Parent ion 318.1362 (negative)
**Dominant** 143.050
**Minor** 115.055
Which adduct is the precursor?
[M-H]-
Neutral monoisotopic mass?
319.1433
Composition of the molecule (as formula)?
C18H17N5O
Fragmentation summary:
143.050 C10H7O-
What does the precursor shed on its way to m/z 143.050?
C8H9N5
Write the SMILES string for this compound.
Cc1cc(NCCOc2cccc3ccccc23)n2ncnc2n1
MS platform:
Bruker timsTOF Pro 2
Collision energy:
40 eV
CCS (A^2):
184.3
